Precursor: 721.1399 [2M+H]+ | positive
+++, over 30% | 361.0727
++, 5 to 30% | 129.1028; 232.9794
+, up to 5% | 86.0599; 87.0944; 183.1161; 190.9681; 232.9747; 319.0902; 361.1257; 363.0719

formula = C13H17ClN4O4S
precursor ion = C26H35Cl2N8O8S2+
fragments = 129.1028 C6H13N2O+
groups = amide; piperazine; aryl chloride
smiles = CC(=O)N1CCN(C(=O)CCNC(=O)c2snc(O)c2Cl)CC1
instrument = Bruker timsTOF Pro 2
collision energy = 20/40/60 eV combined
ccs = 228.1
